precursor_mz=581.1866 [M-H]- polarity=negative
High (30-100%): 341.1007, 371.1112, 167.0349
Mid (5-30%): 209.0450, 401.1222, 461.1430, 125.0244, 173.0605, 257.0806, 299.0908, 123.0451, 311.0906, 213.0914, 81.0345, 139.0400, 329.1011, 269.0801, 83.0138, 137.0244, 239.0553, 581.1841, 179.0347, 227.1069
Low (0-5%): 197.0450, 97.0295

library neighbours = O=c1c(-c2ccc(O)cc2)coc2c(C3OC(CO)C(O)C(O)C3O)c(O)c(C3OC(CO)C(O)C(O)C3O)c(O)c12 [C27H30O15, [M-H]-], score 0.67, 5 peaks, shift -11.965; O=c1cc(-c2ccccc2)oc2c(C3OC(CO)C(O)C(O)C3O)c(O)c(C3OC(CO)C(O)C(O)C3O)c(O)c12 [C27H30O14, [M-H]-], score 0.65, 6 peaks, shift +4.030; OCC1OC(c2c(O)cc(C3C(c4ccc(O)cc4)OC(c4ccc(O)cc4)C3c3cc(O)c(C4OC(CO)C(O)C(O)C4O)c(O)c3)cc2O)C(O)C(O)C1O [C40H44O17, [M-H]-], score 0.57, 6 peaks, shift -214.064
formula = C27H34O14
fragments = 461.1430 C23H25O10-, 401.1222 C21H21O8-, 371.1112 C20H19O7-, 257.0806 C15H13O4-, 125.0244 C6H5O3-
smiles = O=C(CCc1ccccc1)c1c(O)c(C2OC(CO)C(O)C(O)C2O)c(O)c(C2OC(CO)C(O)C(O)C2O)c1O
instrument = Orbitrap ID-X
collision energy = stepped or merged NCE 20/30/60
